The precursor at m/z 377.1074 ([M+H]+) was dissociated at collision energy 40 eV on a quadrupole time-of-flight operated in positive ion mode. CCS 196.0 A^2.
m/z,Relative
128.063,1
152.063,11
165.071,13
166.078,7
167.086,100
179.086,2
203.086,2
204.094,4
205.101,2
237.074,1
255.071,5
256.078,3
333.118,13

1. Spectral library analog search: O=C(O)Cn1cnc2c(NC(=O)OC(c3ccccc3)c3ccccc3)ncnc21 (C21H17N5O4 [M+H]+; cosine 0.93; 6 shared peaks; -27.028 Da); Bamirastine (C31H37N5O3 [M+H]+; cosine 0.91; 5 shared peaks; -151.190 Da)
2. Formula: C20H16N4O2S
3. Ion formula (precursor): C20H17N4O2S+
4. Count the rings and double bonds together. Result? 15
5. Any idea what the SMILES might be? n1c[nH]c(-c2nc(C)c(C(=O)OC(c3ccccc3)c3ccccc3)s2)n1
